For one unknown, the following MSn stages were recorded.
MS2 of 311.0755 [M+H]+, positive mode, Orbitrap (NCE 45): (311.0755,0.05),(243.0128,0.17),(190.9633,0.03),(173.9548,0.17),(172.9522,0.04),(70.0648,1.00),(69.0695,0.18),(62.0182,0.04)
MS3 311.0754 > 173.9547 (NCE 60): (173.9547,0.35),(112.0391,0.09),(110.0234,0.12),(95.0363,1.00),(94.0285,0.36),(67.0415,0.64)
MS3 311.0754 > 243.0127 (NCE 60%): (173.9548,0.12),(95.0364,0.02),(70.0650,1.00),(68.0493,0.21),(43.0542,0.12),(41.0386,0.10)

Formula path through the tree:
C14H20BrN2O+ -(C9H15N)-> C5H5BrNO+
C14H20BrN2O+ -(C5H8)-> C9H12BrN2O+
FORMULA: C14H19BrN2O
SMILES: Brc1cnccc1OC1CCN(C2CCCC2)C1
